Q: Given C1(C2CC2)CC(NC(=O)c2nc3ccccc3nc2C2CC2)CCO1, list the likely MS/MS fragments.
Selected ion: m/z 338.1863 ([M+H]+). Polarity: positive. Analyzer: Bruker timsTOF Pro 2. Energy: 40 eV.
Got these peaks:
240.112 3
197.071 6
171.090 7
169.077 100
168.068 2
107.086 4
105.070 4
95.086 5
91.055 12
81.070 5
79.054 20
77.039 6
